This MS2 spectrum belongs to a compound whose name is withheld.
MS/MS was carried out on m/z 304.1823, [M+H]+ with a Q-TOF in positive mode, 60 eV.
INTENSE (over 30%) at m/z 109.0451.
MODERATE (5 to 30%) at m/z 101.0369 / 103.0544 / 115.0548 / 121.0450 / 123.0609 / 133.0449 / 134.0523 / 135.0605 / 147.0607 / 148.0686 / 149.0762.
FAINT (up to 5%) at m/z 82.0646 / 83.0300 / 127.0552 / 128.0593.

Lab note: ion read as [M+H]+, so M = 304.1823 - 1.0073 = 303.1750 Da.
15 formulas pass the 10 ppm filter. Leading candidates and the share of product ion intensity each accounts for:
C17H22FN3O +1.1 ppm, 90%
C15H27FNO2P -4.4 ppm, 59%
C10H19F2N9 +6.2 ppm, 74%
We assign C17H22FN3O, which fits the MS/MS peaks best (+1.1 ppm; RDBE = 8).
Given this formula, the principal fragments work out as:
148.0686 C10H9F+, loss of C7H14N3O
147.0607 C10H8F+, loss of C7H15N3O
135.0605 C9H8F+, loss of C8H15N3O
134.0523 C9H7F+, loss of C8H16N3O
133.0449 C9H6F+, loss of C8H17N3O
123.0609 C8H8F+, loss of C9H15N3O
121.0450 C8H6F+, loss of C9H17N3O
109.0451 C7H6F+, loss of C10H17N3O; fluorobenzyl
101.0369 C8H5+, loss of C9H18FN3O
Fragment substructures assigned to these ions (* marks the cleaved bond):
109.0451 *C(*)c1ccc(F)cc1
Answer: C17H22FN3O, C(c1nnc(CC)o1)N1CCCC(c2ccc(F)cc2)CC1
